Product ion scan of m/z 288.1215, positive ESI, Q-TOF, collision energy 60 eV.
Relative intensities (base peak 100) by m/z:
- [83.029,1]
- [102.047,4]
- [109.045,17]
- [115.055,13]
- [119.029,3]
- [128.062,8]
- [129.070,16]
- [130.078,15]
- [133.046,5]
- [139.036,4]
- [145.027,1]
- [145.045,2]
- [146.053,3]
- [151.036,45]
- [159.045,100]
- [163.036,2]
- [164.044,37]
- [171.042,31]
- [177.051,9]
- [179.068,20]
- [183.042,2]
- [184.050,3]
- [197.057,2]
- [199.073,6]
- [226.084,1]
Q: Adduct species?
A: [M+H]+
Q: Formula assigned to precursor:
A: C14H17F3NO2+
Q: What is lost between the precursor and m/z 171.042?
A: C5H11NO2
Q: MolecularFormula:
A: C14H16F3NO2
Q: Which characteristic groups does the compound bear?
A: carboxylic acid; tertiary amine; benzene ring; piperidine; trifluoromethyl
Q: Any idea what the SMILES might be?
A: O=C(O)CN1CCC(c2ccc(C(F)(F)F)cc2)CC1
